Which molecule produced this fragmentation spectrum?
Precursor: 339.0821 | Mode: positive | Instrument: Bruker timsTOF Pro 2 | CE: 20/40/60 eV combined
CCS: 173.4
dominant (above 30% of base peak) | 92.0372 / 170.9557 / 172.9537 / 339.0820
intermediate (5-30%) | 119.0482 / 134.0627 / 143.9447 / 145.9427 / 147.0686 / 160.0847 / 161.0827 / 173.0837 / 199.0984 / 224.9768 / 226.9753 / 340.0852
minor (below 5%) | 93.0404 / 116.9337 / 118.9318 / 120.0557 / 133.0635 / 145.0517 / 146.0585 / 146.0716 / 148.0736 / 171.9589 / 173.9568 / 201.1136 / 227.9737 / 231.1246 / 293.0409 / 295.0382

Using [M+H]+, the arithmetic 339.0821 - 1.0073 gives 338.0748 Da for M.
Elemental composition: C14H19BrN4O, +1.8 ppm, RDBE 7.
Consistent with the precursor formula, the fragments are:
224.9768 C7H6BrN4+, loss of C7H14O
201.1136 C11H13N4+, loss of C3H7BrO
199.0984 C11H11N4+, loss of C3H9BrO
173.0837 C9H9N4+, loss of C5H11BrO
161.0827 C8H9N4+, loss of C6H11BrO
147.0686 C7H7N4+, loss of C7H13BrO
120.0557 C6H6N3+, loss of C8H14BrNO
Assign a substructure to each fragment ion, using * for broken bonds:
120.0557 *c1ccc2nnc(*)n2c1
The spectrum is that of 1-{6-bromo-[1,2,4]triazolo[4,3-a]pyridin-3-yl}-4-ethoxy-4-methylpiperidine, C14H19BrN4O, SMILES CCOC1(C)CCN(c2nnc3ccc(Br)cn23)CC1.
